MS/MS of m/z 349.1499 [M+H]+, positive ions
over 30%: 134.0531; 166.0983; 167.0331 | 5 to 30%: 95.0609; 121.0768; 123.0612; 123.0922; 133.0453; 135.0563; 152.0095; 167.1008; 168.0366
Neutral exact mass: 348.1420. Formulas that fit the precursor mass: C17H21FN4OS (+1.8 ppm), C18H22FN2O2P (+6.7 ppm), C13H27ClF2N2O2S (-6.8 ppm), C8H20F3N8O2P (+7.8 ppm), C13H23F3O7 (+8.7 ppm); 69 CHNOPSFCl formulas within 10 ppm. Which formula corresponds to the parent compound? C17H21FN4OS. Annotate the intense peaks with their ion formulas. 167.0331 C9H8FS+; 166.0983 C8H12N3O+; 134.0531 C9H7F+; 123.0922 C7H11N2+; 95.0609 C5H7N2+. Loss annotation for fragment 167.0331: C8H14N4O. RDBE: 9. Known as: 1-(8-fluoro-3,4-dihydro-2H-1-benzothiopyran-4-yl)-3-[3-(5-methyl-1H-pyrazol-4-yl)propyl]urea. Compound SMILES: c1ccc2c(c1F)SCCC2NC(=O)NCCCc1cn[nH]c1C. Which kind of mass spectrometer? Bruker timsTOF Pro 2. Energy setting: 40 eV. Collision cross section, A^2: 170.2.
